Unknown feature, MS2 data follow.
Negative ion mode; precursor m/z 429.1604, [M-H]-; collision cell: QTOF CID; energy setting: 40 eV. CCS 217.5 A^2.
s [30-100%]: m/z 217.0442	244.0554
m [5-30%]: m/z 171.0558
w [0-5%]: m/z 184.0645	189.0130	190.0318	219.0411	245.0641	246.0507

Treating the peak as [M-H]- leaves a neutral of 429.1604 + 1.0073 = 430.1677 Da.
formula_candidates=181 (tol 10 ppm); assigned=C21H26N4O4S; error=+0.5 ppm; rdbe=11
Main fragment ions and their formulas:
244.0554 C12H10N3OS-, loss of C9H15NO3
217.0442 C11H9N2OS-, loss of C10H16N2O3
Interpreted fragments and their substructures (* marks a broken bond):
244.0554 *Nc1nc(-c2ccc3c(c2)CCC(=O)N3)cs1
The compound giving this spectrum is 1-[1-(4-methoxyoxan-4-yl)ethyl]-3-[4-(2-oxo-1,2,3,4-tetrahydroquinolin-6-yl)-1,3-thiazol-2-yl]urea, C21H26N4O4S, SMILES COC1(C(C)NC(=O)Nc2nc(-c3ccc4c(c3)CCC(=O)N4)cs2)CCOCC1.
Caveat: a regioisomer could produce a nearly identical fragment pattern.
